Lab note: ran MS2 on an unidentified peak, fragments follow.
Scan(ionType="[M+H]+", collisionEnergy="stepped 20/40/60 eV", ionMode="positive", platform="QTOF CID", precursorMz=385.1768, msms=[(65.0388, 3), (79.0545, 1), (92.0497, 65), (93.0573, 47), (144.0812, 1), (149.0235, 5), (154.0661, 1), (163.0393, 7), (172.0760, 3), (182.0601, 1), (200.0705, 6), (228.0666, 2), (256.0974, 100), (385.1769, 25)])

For [M+H]+ the neutral molecule weighs 385.1768 - 1.0073 = 384.1695.
Against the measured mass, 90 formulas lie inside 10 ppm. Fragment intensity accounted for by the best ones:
C14H24N8O3S +0.8 ppm, 100%
C21H24N2O5 +2.6 ppm, 100%
C19H26F2N2O2S +3.2 ppm, 100%
C19H21FN6O2 -3.8 ppm, 100%
C10H23F2N10O2P -4.1 ppm, 100%
Coverage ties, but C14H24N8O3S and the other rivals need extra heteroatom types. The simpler C21H24N2O5 is right (+2.6 ppm; RDBE 11).
Subformula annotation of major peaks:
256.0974 C15H14NO3+, loss of C6H11NO2
200.0705 C12H10NO2+, loss of C9H15NO3
172.0760 C11H10NO+, loss of C10H15NO4
163.0393 C9H7O3+, loss of C12H18N2O2
93.0573 C6H7N+, loss of C15H18NO5
92.0497 C6H6N+, loss of C15H19NO5
Matched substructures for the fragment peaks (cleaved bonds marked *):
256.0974 *C(=O)c1ccc(OCc2cccnc2)c(OCC)c1
200.0705 *Oc1cc(*)ccc1OCc1cccnc1
163.0393 *Oc1ccc(C(*)=O)cc1OCC
93.0573 *Cc1cccnc1
Answer: 1-{3-ethoxy-4-[(pyridin-3-yl)methoxy]benzoyl}piperidine-4-carboxylic acid; C21H24N2O5; CCOc1cc(C(=O)N2CCC(C(=O)O)CC2)ccc1OCc1cccnc1
